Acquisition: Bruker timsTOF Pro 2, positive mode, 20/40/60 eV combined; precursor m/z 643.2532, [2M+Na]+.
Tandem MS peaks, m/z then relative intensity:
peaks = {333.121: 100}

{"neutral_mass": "310.1317", "formula": "C18H18N2O3", "precursor_ion": "C36H36N4NaO6+", "fragments": "333.121 C18H18N2NaO3+", "rdbe": "11"}
